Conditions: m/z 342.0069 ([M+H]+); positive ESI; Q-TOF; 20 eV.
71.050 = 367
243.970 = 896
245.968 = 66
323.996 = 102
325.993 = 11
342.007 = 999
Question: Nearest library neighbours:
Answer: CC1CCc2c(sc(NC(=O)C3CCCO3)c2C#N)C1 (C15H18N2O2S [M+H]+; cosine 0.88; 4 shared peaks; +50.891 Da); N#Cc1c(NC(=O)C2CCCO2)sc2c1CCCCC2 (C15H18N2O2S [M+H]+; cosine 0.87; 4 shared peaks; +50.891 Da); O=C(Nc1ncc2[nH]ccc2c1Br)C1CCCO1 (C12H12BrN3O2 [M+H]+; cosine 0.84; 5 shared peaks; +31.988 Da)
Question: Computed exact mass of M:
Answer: 340.9987
Question: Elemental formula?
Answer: C10H11BrF3N3O2
Question: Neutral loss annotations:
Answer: H2O (water) to 323.996
Question: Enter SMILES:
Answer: O=C(Nc1nn(CC(F)(F)F)cc1Br)C1CCCO1
